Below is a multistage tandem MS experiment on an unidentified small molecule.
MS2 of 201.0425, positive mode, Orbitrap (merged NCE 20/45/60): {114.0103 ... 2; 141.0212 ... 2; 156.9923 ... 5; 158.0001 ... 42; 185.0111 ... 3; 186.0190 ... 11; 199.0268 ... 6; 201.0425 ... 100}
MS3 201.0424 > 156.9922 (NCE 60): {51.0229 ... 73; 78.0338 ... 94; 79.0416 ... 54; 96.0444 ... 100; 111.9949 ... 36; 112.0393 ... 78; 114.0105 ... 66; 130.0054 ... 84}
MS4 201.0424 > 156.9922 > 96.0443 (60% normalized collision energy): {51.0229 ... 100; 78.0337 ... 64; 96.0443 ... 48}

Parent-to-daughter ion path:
C8H10ClN2O2+ -(C2H6N)-> C6H4ClNO2+
{"adduct": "[M+H]+", "formula": "C8H9ClN2O2", "smiles": "CN(C)c1ncc(C(=O)O)cc1Cl"}
